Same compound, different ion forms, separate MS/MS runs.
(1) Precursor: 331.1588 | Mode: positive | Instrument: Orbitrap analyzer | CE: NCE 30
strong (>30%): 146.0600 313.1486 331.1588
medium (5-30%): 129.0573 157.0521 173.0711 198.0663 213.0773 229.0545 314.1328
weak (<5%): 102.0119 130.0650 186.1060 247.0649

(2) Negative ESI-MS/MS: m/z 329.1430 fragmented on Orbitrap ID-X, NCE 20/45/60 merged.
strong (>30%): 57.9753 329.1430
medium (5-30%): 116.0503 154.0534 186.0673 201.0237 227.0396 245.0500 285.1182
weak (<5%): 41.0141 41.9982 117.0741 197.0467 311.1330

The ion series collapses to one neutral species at 330.1515 from 331.1588 as [M+H]+, 330.1503 from 329.1430 as [M-H]-.
formula: C17H22N4OS
fragments: from the [M-H]- precursor, 285.1182 C15H17N4S-; 245.0500 C11H9N4OS-; 227.0396 C11H7N4S-; 201.0237 C9H5N4S-; 116.0503 C8H6N-
smiles: CCCCCCSc1nnc2c(n1)OC(C)Nc1ccccc1-2
name: 3-(hexylsulfanyl)-6-methyl-6,7-dihydro[1,2,4]triazino[5,6-d][3,1]benzoxazepine
